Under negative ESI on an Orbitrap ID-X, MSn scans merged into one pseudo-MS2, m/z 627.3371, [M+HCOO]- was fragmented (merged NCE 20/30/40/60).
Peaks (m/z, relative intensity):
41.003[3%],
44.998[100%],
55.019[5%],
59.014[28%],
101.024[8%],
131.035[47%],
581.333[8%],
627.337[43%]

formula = C31H50O10
smiles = C=CC1(C)C=C2CCC3C(C)(C)C(OC4OC(CO)C(O)C4O)CCC3(C)C2CC1OC1OC(C)C(O)C(O)C1O
